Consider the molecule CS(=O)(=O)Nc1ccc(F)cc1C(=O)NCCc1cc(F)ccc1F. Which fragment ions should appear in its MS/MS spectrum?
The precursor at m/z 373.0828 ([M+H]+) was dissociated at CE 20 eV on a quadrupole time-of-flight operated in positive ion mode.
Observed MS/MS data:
strong (>30%): 294.097 158.078 216.013 373.083
medium (5-30%): 154.054 167.062 141.052 138.036
weak (<5%): 277.095 218.010 190.034
